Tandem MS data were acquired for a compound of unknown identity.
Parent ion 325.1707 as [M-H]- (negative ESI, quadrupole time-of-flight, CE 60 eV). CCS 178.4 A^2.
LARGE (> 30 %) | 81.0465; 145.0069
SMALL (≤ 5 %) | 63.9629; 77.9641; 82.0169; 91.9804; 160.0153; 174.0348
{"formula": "C15H26N4O2S", "smiles": "Cn1nccc1S(=O)(=O)NCC1CCCN1C1CCCCC1", "name": "N-[(1-cyclohexylpyrrolidin-2-yl)methyl]-1-methyl-1H-pyrazole-5-sulfonamide"}
